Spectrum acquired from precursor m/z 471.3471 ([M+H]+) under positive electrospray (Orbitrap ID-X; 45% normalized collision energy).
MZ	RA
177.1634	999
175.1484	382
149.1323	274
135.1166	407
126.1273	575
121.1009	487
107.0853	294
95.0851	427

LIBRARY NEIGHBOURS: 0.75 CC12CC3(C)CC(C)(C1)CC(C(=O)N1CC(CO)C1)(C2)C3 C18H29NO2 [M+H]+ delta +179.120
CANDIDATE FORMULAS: C22H48ClFN4O3 (-0.2 ppm), C30H46O4 (+0.5 ppm), C25H49F3O2S (-1.5 ppm), C18H41F3N10O (-4.0 ppm), C28H43FN4O (-4.8 ppm); 24 CHNOPSFCl formulas within 5 ppm
FORMULA: C30H46O4
CLASS: Prenol lipids / Triterpenoids
NP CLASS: Terpenoids / Triterpenoids
GROUPS: carboxylic acid; ketone; alcohol
SMILES: CC1(C(=O)O)CCC2(C)CCC3(C)C(=CC(=O)C4C5(C)CCC(O)C(C)(C)C5CCC43C)C2C1
MAIN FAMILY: Fabaceae
